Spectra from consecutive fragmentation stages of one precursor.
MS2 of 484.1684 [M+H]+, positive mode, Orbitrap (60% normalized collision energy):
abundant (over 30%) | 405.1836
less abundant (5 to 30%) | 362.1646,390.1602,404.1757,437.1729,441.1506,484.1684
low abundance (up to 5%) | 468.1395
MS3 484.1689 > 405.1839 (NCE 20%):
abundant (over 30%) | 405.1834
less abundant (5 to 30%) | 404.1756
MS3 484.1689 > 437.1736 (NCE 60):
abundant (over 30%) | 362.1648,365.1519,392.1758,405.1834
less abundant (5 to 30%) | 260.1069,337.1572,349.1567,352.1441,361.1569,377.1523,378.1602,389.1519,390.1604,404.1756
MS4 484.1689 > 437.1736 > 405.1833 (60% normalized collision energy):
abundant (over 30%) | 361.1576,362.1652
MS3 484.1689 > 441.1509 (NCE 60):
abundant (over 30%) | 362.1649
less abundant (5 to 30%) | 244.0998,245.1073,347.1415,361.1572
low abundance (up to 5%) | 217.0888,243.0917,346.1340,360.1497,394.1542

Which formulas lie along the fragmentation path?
C28H26N3O3S+ -(CH3O2S)-> C27H23N3O+
C28H26N3O3S+ -(CH3S)-> C27H23N3O3+ -(O2)-> C27H23N3O+
FORMULA	C28H25N3O3S
SMILES	COc1ccc2cc(-c3c(-c4ccncc4)nc(-c4ccc(S(C)(=O)=O)cc4C)n3C)ccc2c1
